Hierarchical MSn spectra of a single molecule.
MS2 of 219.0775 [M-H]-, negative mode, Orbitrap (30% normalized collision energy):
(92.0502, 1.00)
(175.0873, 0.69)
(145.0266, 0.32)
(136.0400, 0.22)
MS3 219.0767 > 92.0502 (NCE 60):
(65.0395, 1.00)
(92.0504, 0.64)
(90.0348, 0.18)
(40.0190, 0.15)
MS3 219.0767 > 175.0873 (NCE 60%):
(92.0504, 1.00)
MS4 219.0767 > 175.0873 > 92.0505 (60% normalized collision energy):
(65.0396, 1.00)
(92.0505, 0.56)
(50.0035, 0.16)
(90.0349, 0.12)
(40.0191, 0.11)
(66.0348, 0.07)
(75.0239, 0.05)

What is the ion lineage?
C11H11N2O3- -(C5H5NO3)-> C6H6N-
C11H11N2O3- -(CO2)-> C10H11N2O- -(C4H5NO)-> C6H6N-
{"formula": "C11H12N2O3", "smiles": "O=C(Nc1ccc(C(=O)O)cc1)NC1CC1", "name": "4-[(cyclopropylcarbamoyl)amino]benzoic acid"}
